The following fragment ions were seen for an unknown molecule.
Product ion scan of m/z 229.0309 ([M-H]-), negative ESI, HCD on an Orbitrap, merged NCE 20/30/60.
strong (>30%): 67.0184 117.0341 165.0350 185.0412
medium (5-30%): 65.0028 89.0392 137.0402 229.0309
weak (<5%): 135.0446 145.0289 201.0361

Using [M-H]-, the arithmetic 229.0309 + 1.0073 gives 230.0382 Da for M.
Candidates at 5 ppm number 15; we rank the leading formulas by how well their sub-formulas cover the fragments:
C10H8F2O4 -3.9 ppm, 100%
C6H13ClFN2O2P -2.4 ppm, 92%
C13H7FO3 +1.1 ppm, 57%
C5H9ClF2N4O2 -0.1 ppm, 56%
The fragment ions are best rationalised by C10H8F2O4 (delta -3.9 ppm, RDBE 6).
Consistent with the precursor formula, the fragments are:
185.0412 C9H7F2O2-, loss of carbon dioxide (CO2)
165.0350 C9H6FO2-, loss of CHFO2
137.0402 C8H6FO-, loss of C2HFO3
117.0341 C8H5O-, loss of C2H2F2O3
89.0392 C7H5-, loss of C3H2F2O4
The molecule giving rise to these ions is O1c2cc(OC(F)F)ccc2CC1C(=O)O (C10H8F2O4).
